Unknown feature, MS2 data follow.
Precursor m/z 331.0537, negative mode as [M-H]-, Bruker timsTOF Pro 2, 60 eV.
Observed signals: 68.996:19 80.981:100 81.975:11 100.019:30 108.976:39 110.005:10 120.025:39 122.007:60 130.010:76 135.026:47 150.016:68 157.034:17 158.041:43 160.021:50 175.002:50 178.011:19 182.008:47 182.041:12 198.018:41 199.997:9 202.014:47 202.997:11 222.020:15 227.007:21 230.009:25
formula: C14H12F4N2OS
smiles: Cc1nc(CC(=O)NC(c2ccc(F)cc2)C(F)(F)F)cs1
